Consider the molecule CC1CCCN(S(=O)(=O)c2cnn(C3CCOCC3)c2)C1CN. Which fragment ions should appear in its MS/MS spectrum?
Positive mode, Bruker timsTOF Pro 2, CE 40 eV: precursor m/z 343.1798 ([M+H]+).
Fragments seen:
83.0504 : 3
85.0658 : 3
95.0615 : 2
98.0975 : 5
110.0973 : 5
112.1128 : 7
121.0769 : 11
123.0925 : 3
130.9918 : 25
133.0769 : 2
167.0825 : 3
215.0490 : 100
258.0910 : 3
326.1550 : 8
CCS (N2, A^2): 188.2
